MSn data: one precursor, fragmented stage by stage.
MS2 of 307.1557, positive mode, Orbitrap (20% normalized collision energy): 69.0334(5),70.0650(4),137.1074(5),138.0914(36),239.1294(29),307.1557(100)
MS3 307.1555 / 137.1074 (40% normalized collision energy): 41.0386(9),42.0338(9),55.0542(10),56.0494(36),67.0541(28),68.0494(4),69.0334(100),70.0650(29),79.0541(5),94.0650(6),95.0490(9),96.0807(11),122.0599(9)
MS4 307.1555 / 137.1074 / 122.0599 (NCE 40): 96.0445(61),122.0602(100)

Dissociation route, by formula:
C18H19N4O+, minus C10H6N2O gives C8H13N2+
{"adduct": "[M+H]+", "formula": "C18H18N4O", "smiles": "N#Cc1cnc2ccccc2c1N1CCN(C(=O)C2CC2)CC1"}
